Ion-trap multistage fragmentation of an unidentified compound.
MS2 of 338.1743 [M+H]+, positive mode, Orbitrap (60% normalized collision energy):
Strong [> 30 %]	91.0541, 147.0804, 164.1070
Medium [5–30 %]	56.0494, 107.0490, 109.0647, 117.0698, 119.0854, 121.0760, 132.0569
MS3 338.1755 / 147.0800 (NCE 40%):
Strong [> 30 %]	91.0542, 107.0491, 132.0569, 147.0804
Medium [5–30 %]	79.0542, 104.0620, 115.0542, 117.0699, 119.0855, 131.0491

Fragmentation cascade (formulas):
C21H24NO3+, minus C11H13NO2 gives C10H11O+
Proposed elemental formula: C21H23NO3
Structure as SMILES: COc1cccc(C2(NC(=O)C3CCCc4c(O)cccc43)CC2)c1
